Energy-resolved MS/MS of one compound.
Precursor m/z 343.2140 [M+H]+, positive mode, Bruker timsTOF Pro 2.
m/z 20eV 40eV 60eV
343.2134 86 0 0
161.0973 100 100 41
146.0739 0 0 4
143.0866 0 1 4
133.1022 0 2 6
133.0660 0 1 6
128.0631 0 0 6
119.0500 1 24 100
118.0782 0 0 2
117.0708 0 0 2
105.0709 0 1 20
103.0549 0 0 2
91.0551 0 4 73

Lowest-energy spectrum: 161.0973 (C11H13O+) on top. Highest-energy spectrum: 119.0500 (C8H7O+) on top.
{"fragments": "161.0973 C11H13O+, 119.0500 C8H7O+, 105.0709 C8H9+, 91.0551 C7H7+", "formula": "C19H26N4O2", "smiles": "CC1(C)Cc2cccc(CN3CCCC(O)(Cn4ccnn4)C3)c2O1"}
